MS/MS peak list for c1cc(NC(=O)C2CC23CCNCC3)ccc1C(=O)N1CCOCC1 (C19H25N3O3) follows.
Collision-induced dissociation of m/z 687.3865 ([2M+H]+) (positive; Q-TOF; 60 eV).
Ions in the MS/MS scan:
109.0669 11 / 120.0440 10 <C7H6NO+> / 138.0904 13 <C8H12NO+> / 207.1131 100 <C11H15N2O2+> / 228.1015 10 <C14H14NO2+> / 315.1712 85 <C18H23N2O3+> / 344.1963 42 <C19H26N3O3+>
